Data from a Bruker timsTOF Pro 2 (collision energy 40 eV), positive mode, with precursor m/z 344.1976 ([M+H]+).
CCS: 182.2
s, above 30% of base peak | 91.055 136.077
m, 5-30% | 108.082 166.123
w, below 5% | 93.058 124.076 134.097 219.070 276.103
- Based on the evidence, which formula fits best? C19H25N3O3
- Tentative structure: COCCN(Cc1ccccc1)C(=O)NCc1c(C)cc(C)[nH]c1=O
